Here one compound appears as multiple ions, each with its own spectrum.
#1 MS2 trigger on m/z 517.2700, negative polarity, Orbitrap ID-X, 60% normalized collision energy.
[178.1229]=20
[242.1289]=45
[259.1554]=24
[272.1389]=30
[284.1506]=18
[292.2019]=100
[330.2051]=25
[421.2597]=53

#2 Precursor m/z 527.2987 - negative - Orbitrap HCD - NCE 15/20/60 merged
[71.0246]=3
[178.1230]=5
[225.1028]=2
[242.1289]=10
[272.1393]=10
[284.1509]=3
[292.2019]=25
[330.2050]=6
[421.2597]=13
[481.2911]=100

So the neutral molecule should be 482.3006 from 517.2700 as [M+Cl]-, 482.3005 from 527.2987 as [M+HCOO]-.
formula: C26H38N6O3
fragments: from the [M+Cl]- precursor, 421.2597 C25H33N4O2-, 292.2019 C16H26N3O2-, 259.1554 C14H19N4O-, 242.1289 C14H16N3O-, 178.1229 C11H16NO-
smiles: NC(=O)C(Cc1ccccc1)NC(=O)C(CCCN=C(N)N)NC(=O)C12CC3CC(CC(C3)C1)C2
